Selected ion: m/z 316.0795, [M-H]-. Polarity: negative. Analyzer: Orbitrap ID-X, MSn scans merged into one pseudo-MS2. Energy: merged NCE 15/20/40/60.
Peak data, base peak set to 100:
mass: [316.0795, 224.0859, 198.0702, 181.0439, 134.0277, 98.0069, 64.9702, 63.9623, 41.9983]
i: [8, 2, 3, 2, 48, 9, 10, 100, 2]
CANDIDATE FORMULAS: C12H19N3O3S2 (0.0 ppm), C14H18Cl2FN3 (+1.9 ppm), C20H15NOS (-2.1 ppm), C7H20ClN7OS2 (+2.7 ppm), C7H14F3N7O2S (-4.4 ppm); 29 CHNOPSFCl formulas within 5 ppm
FORMULA: C12H19N3O3S2
SMILES: N(C(=O)N1CCS(=O)(=O)CC1)C(CC)c1nc(C)cs1
